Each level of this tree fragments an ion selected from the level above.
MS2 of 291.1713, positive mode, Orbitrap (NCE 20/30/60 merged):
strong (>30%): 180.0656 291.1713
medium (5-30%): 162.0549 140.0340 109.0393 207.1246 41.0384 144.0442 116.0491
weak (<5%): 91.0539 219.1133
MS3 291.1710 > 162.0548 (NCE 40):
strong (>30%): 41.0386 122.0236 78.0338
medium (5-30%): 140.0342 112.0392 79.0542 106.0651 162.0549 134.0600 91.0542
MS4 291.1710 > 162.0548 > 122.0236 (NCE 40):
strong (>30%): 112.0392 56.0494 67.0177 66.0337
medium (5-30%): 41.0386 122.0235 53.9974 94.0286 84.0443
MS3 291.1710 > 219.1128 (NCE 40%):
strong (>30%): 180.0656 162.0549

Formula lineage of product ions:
C16H23N2O3+ -(C7H15NO)-> C9H8NO2+ -(C3H4)-> C6H4NO2+
C16H23N2O3+ -(C4H8O)-> C12H15N2O2+
ADDUCT	[M+H]+
FORMULA	C16H22N2O3
SMILES	C(=O)(c1cccn(C2CC2)c1=O)N1CC(C)OC(C)C1C
